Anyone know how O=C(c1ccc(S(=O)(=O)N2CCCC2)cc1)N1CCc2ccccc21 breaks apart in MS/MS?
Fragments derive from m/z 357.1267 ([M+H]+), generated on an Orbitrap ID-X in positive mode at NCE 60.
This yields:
**high, above 30% of base peak** 174.0913
**mid, 5-30%** 105.0331	146.0961
**low, below 5%** 70.0648	118.0318	118.0647	125.0149	238.0536
